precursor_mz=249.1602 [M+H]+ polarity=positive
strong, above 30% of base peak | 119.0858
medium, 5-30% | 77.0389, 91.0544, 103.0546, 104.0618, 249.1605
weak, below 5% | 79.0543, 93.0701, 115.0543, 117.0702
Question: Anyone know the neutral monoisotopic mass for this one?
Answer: 248.1525
Question: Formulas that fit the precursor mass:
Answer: C14H20N2O2 (+1.8 ppm), C12H25O3P (-4.9 ppm), C9H21ClN6 (+5.2 ppm), C13H25ClO2 (-5.6 ppm); 7 CHNOPSFCl formulas within 10 ppm
Question: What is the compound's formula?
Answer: C14H20N2O2
Question: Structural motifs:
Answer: amide; tertiary amine; benzene ring; morpholine
Question: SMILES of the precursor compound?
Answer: Cc1cccc(C)c1CN1CCOC(C(N)=O)C1
Question: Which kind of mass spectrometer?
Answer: Bruker timsTOF Pro 2
Question: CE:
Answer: stepped 20/40/60 eV
Question: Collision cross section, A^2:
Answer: 154.1
